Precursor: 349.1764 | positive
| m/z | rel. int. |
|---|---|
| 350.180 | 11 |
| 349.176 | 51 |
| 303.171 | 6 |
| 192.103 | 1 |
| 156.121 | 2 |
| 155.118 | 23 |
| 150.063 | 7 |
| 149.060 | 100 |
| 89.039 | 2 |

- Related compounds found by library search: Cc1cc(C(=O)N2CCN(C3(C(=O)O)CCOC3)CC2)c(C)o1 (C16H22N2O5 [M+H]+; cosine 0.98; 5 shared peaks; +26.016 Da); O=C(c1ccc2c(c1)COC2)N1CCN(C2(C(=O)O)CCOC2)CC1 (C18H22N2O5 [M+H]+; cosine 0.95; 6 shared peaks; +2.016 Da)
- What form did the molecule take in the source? [M+H]+
- Formula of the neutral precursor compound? C18H24N2O5
- Parent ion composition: C18H25N2O5+
- Major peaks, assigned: 303.171 C17H23N2O3+; 155.118 C8H15N2O+; 149.060 C9H9O2+
- Substance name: 3-{4-[4-(methoxymethyl)benzoyl]piperazin-1-yl}oxolane-3-carboxylic acid
- Propose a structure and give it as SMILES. COCc1ccc(C(=O)N2CCN(C3(C(=O)O)CCOC3)CC2)cc1
- MS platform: Bruker timsTOF Pro 2
- Energy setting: 20 eV
- Collision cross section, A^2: 189.8
